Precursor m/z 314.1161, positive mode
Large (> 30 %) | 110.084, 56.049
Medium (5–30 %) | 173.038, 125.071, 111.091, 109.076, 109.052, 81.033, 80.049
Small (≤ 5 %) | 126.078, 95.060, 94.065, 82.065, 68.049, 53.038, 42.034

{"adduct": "[M+H]+", "neutral_mass": "313.1096", "formula": "C13H19N3O4S", "fragments": "173.038 C6H9N2O2S+; 110.084 C6H10N2+; 56.049 C3H6N+", "groups": "methoxy, sulfonamide, furan, pyrazole", "smiles": "COC(CNS(=O)(=O)c1c(C)nn(C)c1C)c1ccco1", "instrument": "Orbitrap ID-X", "collision_energy": "NCE 60"}
